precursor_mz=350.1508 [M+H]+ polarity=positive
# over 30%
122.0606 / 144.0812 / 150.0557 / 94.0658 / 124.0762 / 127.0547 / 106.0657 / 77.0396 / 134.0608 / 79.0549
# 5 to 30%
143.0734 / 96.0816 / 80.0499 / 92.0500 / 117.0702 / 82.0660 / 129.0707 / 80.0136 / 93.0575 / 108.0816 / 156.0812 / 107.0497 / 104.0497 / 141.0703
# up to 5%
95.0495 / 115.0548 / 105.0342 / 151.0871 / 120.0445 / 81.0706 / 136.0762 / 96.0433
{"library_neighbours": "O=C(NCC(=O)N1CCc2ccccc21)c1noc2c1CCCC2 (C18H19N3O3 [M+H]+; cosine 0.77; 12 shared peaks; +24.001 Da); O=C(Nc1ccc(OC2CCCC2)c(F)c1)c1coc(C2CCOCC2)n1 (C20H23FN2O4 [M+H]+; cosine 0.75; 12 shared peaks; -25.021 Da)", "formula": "C20H19N3O3", "fragments": "150.0557 C8H8NO2+, 144.0812 C10H10N+, 124.0762 C7H10NO+, 122.0606 C7H8NO+, 94.0658 C6H8N+", "groups": "amide; benzene ring", "smiles": "O=C(CNC(=O)c1noc2c1CCCC2)Nc1cccc2ccccc12", "name": "N-(naphthalen-1-yl)-2-[(4,5,6,7-tetrahydro-1,2-benzoxazol-3-yl)formamido]acetamide", "instrument": "Bruker timsTOF Pro 2", "collision_energy": "60 eV", "ccs": "187.3"}
